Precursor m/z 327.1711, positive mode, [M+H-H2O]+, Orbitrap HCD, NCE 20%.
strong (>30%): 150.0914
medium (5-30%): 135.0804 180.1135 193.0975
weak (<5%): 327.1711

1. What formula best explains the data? C19H24N2O4
2. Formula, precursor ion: C19H23N2O3+
3. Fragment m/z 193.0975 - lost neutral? C9H10O
4. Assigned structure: c1c(OC)cccc1C(C)NC(=O)NCC(O)c1cccc(OC)c1
